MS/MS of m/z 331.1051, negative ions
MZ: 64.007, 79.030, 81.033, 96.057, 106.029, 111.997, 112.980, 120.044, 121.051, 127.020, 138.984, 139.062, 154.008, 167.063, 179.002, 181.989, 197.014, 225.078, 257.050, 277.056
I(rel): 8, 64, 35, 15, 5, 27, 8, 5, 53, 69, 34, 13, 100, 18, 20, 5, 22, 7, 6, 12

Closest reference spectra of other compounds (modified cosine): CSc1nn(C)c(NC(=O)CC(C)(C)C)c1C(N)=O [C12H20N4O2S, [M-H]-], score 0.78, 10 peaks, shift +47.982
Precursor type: [M-H]-
Which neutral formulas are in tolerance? C13H18F2N4O2S (+1.6 ppm), C12H23ClF2N2O2S (-3.9 ppm), C11H24O9S (-5.2 ppm); 74 CHNOPSFCl formulas within 10 ppm
Which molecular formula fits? C13H18F2N4O2S
Putative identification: 5-(3,3-difluorocyclohexaneamido)-1-methyl-3-(methylsulfanyl)-1H-pyrazole-4-carboxamide
Identify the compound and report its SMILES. CSc1nn(C)c(NC(=O)C2CCCC(F)(F)C2)c1C(N)=O
MS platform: Bruker timsTOF Pro 2
Collision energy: 60 eV
CCS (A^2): 179.3
